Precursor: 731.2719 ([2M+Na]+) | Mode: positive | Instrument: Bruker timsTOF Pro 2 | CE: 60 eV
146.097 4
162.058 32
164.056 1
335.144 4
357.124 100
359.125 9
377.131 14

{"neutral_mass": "354.1413", "formula": "C17H23FN2O3S", "precursor_ion": "C34H46F2N4NaO6S2+", "smiles": "N1(C(=O)C2CCCCN2S(C)(=O)=O)CCC(F)(c2ccccc2)C1"}
